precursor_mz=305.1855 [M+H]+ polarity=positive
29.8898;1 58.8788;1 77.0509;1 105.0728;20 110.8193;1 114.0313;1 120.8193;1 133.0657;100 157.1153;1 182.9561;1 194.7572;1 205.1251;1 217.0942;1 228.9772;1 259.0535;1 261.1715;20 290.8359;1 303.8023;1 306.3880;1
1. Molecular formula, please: C17H24N2O3
2. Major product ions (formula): 133.0657 C9H9O+
3. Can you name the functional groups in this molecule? amide; methoxy; tertiary amine; benzene ring; pyrrolidine
4. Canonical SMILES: CNC(=O)C1(COC)CCCN1Cc1ccc2c(c1)CCO2
5. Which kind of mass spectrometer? Bruker timsTOF Pro 2
6. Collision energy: 40 eV
7. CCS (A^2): 173.4
